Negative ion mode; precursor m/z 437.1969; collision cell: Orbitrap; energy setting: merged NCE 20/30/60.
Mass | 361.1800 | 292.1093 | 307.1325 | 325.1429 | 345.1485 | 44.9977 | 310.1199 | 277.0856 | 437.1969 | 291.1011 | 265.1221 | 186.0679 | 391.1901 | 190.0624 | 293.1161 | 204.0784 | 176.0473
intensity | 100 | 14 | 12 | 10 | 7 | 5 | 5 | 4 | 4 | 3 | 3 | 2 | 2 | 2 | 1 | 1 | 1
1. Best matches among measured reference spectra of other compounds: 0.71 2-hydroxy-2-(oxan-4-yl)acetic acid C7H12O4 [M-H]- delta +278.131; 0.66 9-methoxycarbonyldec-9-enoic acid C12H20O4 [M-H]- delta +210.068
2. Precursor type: [M+HCOO]-
3. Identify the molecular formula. C22H29FO5
4. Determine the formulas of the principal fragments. 310.1199 C19H18O4-; 307.1325 C20H19O3-; 292.1093 C19H16O3-
5. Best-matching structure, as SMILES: C1(C)CC2C3CCC4=CC(=O)C=CC4(C)C3(F)C(O)CC2(C)C1(O)C(=O)CO
